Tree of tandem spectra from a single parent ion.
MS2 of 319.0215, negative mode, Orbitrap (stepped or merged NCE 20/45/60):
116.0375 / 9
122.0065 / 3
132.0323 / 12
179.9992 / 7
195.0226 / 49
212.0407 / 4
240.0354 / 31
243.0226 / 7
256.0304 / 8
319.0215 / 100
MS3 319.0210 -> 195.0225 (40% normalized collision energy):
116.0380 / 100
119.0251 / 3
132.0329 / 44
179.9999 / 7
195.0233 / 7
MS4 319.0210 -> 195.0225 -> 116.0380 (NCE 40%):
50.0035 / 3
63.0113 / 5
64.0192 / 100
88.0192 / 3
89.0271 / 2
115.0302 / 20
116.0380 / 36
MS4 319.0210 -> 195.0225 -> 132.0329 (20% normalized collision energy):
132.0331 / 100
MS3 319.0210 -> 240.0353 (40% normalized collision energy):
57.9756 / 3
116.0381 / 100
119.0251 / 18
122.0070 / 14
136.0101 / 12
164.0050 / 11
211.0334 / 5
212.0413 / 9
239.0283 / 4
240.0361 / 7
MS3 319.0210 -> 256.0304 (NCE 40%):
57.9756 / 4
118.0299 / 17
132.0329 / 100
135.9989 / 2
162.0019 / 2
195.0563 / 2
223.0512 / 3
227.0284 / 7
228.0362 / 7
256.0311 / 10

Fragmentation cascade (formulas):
C14H11N2O3S2- -(CH3O2S)-> C13H8N2OS-
ADDUCT	[M-H]-
FORMULA	C14H12N2O3S2
SMILES	CS(=O)(=O)c1ccc(Nc2nc(-c3ccoc3)cs2)cc1
